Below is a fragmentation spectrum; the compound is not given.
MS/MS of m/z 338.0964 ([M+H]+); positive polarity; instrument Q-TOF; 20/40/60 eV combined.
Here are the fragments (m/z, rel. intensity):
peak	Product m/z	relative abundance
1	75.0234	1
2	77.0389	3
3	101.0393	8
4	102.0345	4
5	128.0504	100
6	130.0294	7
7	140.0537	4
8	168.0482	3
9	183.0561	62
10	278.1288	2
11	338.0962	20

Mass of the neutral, [M+H]+ basis: 338.0964 - 1.0073 = 337.0891 Da
The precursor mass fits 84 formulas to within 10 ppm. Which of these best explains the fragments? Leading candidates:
C15H16FN3O3S -1.5 ppm, 100%
C18H15N3O2S +1.9 ppm, 100%
C16H20NO3PS -3.0 ppm, 100%
C18H15N3O2S and C15H16FN3O3S explain the fragments about equally well. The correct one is C18H15N3O2S (+1.9 ppm, RDBE 13).
Identify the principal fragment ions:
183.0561 C11H7N2O+, loss of C7H9NOS
140.0537 C7H10NS+, loss of C11H6N2O2
128.0504 C9H6N+, loss of C9H10N2O2S
102.0345 C7H4N+, loss of C11H12N2O2S
The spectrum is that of 4-{2-[(2-oxo-2,3,4,5,6,7-hexahydro-1,3-benzothiazol-3-yl)methyl]-1,3-oxazol-5-yl}benzonitrile, C18H15N3O2S, SMILES N#Cc1ccc(-c2cnc(Cn3c4c(sc3=O)CCCC4)o2)cc1.
